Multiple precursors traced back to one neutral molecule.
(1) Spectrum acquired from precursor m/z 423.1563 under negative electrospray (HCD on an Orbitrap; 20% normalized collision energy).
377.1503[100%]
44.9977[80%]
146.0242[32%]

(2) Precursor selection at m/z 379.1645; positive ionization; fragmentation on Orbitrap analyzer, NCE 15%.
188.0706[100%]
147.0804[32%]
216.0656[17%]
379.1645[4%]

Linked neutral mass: 378.1581 from 423.1563 as [M+HCOO]-; 378.1572 from 379.1645 as [M+H]+
Best-fit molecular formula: C22H22N2O4
Interpreted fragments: from the [M+H]+ precursor, 216.0656 C12H10NO3+; 188.0706 C11H10NO2+; 147.0804 C10H11O+
Write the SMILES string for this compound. CC(C)(C(=O)NCc1cccc2c1CCOC2)N1C(=O)c2ccccc2C1=O
